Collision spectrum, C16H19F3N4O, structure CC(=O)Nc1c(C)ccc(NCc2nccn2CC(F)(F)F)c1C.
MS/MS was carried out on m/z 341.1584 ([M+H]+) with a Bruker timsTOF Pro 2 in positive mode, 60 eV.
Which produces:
- Major (30-100%): 149.108, 151.049, 163.049
- Moderate (5-30%): 120.082, 121.089, 122.097, 131.042, 135.093
- Minor (0-5%): 82.053, 107.074, 132.081, 150.092
Collision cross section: 168.7
